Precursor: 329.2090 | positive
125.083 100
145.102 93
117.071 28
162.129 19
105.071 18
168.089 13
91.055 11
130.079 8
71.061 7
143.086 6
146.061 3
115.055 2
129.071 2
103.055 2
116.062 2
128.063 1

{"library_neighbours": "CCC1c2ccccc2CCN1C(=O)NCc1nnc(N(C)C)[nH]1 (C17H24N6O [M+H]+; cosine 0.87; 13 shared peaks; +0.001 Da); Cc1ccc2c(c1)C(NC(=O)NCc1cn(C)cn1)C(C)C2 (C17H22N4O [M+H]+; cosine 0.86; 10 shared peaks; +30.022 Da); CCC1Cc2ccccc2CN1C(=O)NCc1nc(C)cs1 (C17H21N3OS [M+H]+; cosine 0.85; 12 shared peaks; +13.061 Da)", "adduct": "[M+H]+", "formula": "C17H24N6O", "fragments": "145.102 C11H13+; 125.083 C5H9N4+; 117.071 C9H9+", "smiles": "CCC1Cc2ccccc2CN1C(=O)NCc1nnc(N(C)C)[nH]1", "instrument": "Bruker timsTOF Pro 2", "collision_energy": "40 eV", "ccs": "184.2"}
